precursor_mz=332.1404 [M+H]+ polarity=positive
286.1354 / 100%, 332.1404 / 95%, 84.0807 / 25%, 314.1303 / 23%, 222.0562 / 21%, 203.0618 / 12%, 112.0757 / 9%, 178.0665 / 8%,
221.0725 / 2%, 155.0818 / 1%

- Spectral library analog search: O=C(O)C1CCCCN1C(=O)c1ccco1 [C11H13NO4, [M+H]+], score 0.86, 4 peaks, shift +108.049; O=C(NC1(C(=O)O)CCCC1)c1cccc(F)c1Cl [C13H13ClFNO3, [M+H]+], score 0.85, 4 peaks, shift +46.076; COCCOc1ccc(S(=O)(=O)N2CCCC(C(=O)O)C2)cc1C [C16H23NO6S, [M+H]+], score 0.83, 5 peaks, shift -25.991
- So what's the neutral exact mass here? 331.1332
- From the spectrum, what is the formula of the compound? C17H18FN3O3
- Parent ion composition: C17H19FN3O3+
- Exercise: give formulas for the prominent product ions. 314.1303 C17H17FN3O2+; 286.1354 C16H17FN3O+; 84.0807 C5H10N+
- What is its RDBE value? 10
- Resolved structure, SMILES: Cc1oc(-c2ccccc2F)nc1C(=O)NC1C(=O)NCCC1C
- Instrument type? Orbitrap ID-X
- Energy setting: 20% (normalized)
